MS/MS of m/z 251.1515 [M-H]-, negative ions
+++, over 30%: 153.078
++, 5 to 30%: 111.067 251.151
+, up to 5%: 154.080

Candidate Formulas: C12H20N4O2 (+0.6 ppm), C9H21FN4O3 (-3.9 ppm), C7H21ClN8 (+4.0 ppm), C11H25ClN2O2 (-6.7 ppm); 6 CHNOPSFCl formulas within 10 ppm
Formula: C12H20N4O2
Smiles: CN(Cc1nnc[nH]1)C(=O)CC1(O)CCCCC1
Name: 2-(1-hydroxycyclohexyl)-N-methyl-N-[(4H-1,2,4-triazol-3-yl)methyl]acetamide
Instrument: Bruker timsTOF Pro 2
Collision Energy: 20 eV
Ccs: 179.8
